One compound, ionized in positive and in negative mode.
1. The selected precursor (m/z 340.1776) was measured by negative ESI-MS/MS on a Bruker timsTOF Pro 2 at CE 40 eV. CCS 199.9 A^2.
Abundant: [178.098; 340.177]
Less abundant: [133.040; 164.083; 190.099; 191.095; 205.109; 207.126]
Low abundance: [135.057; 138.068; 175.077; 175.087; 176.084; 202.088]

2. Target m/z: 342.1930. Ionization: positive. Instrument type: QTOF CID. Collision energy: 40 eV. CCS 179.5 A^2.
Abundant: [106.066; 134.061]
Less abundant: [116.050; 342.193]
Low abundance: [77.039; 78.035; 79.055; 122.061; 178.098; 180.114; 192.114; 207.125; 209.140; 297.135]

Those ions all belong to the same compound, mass 341.1849 from 340.1776 as [M-H]-, 341.1857 from 342.1930 as [M+H]+.
Formula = C18H23N5O2
Fragments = from the [M-H]- precursor, 207.126 C10H15N4O-; 205.109 C10H13N4O-; 190.099 C10H12N3O-; 178.098 C9H12N3O-; 133.040 C7H5N2O-
Smiles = c1(CC)cnccc1C(=O)N1CCC(c2cc(O)nc(N(C)C)n2)C1
